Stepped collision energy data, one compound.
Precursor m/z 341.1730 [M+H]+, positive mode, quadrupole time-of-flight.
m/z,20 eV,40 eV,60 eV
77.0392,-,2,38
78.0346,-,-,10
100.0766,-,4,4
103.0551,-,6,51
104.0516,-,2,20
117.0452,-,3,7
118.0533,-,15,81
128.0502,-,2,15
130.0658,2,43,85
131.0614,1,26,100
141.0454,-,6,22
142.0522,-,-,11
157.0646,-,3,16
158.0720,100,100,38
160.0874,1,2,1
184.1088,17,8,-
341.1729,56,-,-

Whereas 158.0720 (C9H8N3+) is the most intense fragment under gentle conditions, 131.0614 (C8H7N2+) prevails under harsh ones.
fragments: 184.1088 C8H14N3O2+; 158.0720 C9H8N3+; 142.0522 C9H6N2+; 141.0454 C9H5N2+; 131.0614 C8H7N2+; 118.0533 C7H6N2+
formula: C17H20N6O2
smiles: Cc1noc(C2CN(Cc3c[nH]nc3-c3cccnc3)CC(C)O2)n1
